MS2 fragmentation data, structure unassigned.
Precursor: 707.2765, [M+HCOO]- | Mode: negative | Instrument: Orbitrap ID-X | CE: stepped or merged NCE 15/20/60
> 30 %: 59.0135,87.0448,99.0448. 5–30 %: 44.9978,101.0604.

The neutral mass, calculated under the [M+HCOO]- assumption, is 707.2765 - 44.9982 = 662.2783 Da.
Formula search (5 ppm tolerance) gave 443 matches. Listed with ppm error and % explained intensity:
C39H34F4N6 +0.3 ppm, 100%
C49H36F2 -0.3 ppm, 100%
C43H38N2O5 +0.3 ppm, 100%
C30H46O16 -0.4 ppm, 100%
C30H46O16 and C49H36F2 tie on the fragments. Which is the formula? C30H46O16 (-0.4 ppm, RDBE 8).
Fragment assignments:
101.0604 C5H9O2-, loss of C26H38O16
99.0448 C5H7O2-, loss of C26H40O16
87.0448 C4H7O2-, loss of C27H40O16
59.0135 C2H3O2-, loss of C29H44O16; acetate or sugar cross-ring ion
44.9978 CHO2-, loss of C30H46O16
Substructures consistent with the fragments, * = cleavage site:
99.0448 *OC(=O)C(C)=CC
87.0448 *OC(=O)C(C)C
The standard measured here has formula C30H46O16 and structure CC=C(C)C(=O)OC1C(OC2(COC(=O)CC(C)C)OC(COC(=O)C(C)C)C(OC(C)=O)C2O)OC(COC(C)=O)C(O)C1O.
Class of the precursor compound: Lipids and lipid-like molecules / Saccharolipids
